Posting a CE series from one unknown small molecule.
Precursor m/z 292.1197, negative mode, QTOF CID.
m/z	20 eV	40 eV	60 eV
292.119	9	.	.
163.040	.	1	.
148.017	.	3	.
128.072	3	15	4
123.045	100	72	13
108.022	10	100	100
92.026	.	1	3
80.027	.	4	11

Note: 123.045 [C7H7O2-] is the top peak at low CE, replaced by 108.022 [C6H4O2-] once the energy is high.
Question: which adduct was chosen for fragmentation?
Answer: [M-H]-
Question: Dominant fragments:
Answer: 128.072 C6H10NO2-, 123.045 C7H7O2-, 108.022 C6H4O2-, 80.027 C5H4O-
Question: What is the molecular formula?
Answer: C15H19NO5
Question: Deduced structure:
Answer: COc1cccc(OCC(=O)N2CCCC2(C)C(=O)O)c1
Question: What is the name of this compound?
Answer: 1-[2-(3-methoxyphenoxy)acetyl]-2-methylpyrrolidine-2-carboxylic acid
